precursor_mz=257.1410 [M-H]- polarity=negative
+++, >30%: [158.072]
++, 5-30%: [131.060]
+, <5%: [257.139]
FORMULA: C14H18N4O
PRECURSOR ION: C14H17N4O-
FRAGMENTS: 158.072 C9H8N3-
GROUPS: urea; benzene ring; pyrazole
NAME: 3-(butan-2-yl)-1-(1-phenyl-1H-pyrazol-4-yl)urea
SMILES: N(C(=O)NC(C)CC)c1cnn(-c2ccccc2)c1
INSTRUMENT: Bruker timsTOF Pro 2
COLLISION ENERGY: 20 eV
CCS: 168.4
